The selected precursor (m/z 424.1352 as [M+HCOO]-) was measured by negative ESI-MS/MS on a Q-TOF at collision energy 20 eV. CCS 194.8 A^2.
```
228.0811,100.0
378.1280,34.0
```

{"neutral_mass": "379.1366", "formula": "C18H22FN3O3S", "neutral_losses": "CH2O2 (formic acid from the adduct) to 378.1280", "smiles": "Cc1ccc(F)c(CC(=O)N2CCCS(=O)(=O)CC2c2cnn(C)c2)c1"}
